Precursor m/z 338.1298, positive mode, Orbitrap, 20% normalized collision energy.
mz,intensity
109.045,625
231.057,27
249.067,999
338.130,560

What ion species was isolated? [M+H]+
Which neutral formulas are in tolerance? C19H16FN3O2 (-0.4 ppm), C9H22F3N5OS2 (+2.2 ppm), C10H19N5O8 (-2.5 ppm), C10H22ClF2N3O5 (+2.7 ppm); 31 CHNOPSFCl formulas within 5 ppm
What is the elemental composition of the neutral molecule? C19H16FN3O2
Assigned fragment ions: 109.045 C7H6F+
Class-specific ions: 109.045 = fluorobenzyl
In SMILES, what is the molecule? CN(C(=O)c1ccc(=O)n(Cc2ccc(F)cc2)n1)c1ccccc1
